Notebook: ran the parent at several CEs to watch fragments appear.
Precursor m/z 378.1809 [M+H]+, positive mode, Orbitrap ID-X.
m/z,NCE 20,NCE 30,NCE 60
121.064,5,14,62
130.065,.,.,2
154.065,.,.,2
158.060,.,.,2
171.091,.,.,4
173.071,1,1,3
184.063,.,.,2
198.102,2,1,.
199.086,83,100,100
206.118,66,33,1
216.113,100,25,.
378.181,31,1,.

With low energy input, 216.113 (C12H14N3O+) is the prominent product ion; with high energy input, 199.086 (C12H11N2O+) is.
Suggest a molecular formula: C22H23N3O3
Putative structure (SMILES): n1(CCNC(=O)CCc2ccc(OC)cc2)nc(-c2ccccc2)ccc1=O
